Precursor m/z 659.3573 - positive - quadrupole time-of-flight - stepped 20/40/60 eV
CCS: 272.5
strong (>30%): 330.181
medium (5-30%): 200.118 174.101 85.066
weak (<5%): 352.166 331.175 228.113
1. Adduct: [2M+H]+
2. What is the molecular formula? C18H23N3O3
3. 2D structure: Cc1ccccc1-c1cc(NC(=O)C(C)OCC2CCCO2)[nH]n1
